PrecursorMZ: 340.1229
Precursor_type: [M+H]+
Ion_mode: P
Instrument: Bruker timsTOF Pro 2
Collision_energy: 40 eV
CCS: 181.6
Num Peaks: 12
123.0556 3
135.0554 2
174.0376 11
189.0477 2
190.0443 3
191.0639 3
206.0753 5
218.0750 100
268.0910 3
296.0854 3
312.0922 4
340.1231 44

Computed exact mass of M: 339.1154. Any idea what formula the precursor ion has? C17H18N5OS+. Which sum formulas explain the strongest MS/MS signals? 312.0922 C15H14N5OS+, 218.0750 C11H12N3S+, 206.0753 C10H12N3S+, 190.0443 C9H8N3S+, 174.0376 C10H8NS+. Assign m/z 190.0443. C9H8N3S+. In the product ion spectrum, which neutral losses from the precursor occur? C2H4 (ethylene) to 312.0922. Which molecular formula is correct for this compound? C17H17N5OS. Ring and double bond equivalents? 12. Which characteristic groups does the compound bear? aniline nitrogen, thiophene, pyrimidine. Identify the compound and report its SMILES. O=c1[nH]cnc2c1CCN(c1ncnc3sc4c(c13)CCCC4)C2.
